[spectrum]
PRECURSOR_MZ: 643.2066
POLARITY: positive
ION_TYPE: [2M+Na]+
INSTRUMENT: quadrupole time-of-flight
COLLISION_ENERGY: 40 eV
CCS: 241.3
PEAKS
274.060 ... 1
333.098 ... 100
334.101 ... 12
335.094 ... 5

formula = C15H19ClN2O3
precursor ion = C30H38Cl2N4NaO6+
fragments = 333.098 C15H19ClN2NaO3+
smiles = Cc1c(Cl)cccc1C(=O)N1CCCC(O)(CC(N)=O)C1
